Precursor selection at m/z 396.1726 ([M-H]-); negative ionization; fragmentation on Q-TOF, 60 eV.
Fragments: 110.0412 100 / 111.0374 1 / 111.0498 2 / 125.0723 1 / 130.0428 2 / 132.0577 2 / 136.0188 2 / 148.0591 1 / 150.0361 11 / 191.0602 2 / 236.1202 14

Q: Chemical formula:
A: C22H24FN3O3
Q: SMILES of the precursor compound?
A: O=C(CN1CCN(C(=O)Cc2ccc3c(c2)CCO3)CC1)Nc1ccc(F)cc1
